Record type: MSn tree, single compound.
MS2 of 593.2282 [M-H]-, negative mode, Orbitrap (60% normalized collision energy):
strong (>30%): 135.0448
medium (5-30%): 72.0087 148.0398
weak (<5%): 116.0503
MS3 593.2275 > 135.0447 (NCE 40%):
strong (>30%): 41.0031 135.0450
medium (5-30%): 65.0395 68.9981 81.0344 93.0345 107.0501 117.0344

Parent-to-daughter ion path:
C35H33N2O7- -(C27H26N2O5)-> C8H7O2-
1. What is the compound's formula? C35H34N2O7
2. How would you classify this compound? Carboxylic acids and derivatives / Amino acids, peptides, and analogues
3. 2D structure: Cc1cc(CNC(CO)C(=O)O)c(OCc2cccc(C#N)c2)cc1OCc1cccc(-c2ccc3c(c2)OCCO3)c1C
